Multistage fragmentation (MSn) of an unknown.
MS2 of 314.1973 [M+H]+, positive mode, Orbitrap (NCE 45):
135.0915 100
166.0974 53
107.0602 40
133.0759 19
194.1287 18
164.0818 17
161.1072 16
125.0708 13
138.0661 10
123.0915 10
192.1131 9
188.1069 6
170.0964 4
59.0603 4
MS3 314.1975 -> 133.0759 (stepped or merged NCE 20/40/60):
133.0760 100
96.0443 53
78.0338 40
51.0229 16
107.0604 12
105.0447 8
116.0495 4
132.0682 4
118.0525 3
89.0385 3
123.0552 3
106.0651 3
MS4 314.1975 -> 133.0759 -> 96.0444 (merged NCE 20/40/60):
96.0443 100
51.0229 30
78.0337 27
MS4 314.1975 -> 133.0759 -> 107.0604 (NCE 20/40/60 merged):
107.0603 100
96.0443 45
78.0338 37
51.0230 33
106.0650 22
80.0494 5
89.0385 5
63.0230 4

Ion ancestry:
C17H24N5O+ -(C9H15N3O)-> C8H9N2+ -(C2H2)-> C6H7N2+
Neutral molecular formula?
C17H23N5O
2D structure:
CCOc1cc(N2CCCN(c3ccccn3)CC2)nc(C)n1
